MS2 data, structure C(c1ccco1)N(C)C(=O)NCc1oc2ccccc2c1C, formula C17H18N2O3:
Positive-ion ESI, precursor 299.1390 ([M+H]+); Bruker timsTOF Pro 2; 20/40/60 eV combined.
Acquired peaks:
**abundant, over 30%** 145.0657 [C10H9O+]
**less abundant, 5 to 30%** 81.0337 [C5H5O+], 91.0550 [C7H7+], 115.0550 [C9H7+], 117.0703 [C9H9+], 127.0551 [C10H7+]
**low abundance, up to 5%** 144.0574 [C10H8O+], 167.0825 [C8H11N2O2+]
Collision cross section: 168.8
